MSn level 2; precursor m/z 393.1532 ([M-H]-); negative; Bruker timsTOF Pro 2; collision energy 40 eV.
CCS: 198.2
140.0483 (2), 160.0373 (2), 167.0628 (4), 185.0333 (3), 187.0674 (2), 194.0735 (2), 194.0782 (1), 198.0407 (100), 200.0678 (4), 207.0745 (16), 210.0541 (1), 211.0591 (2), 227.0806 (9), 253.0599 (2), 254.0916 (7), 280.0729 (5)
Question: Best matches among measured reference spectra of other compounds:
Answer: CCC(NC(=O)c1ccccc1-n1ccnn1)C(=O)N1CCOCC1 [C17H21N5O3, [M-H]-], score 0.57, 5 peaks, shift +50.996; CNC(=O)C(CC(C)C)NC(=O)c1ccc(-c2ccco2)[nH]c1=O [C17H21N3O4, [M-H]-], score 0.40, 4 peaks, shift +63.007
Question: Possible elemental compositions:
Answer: C19H21F3N4O2 (-3.0 ppm), C19H24F2N4OS (-8.7 ppm), C27H22O3 (+9.1 ppm); 124 CHNOPSFCl formulas within 10 ppm
Question: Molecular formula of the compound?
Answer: C19H21F3N4O2
Question: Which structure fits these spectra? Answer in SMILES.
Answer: CCc1c(NC(=O)NCC23CC(CO2)C3)cnn1-c1cccc(C(F)(F)F)c1
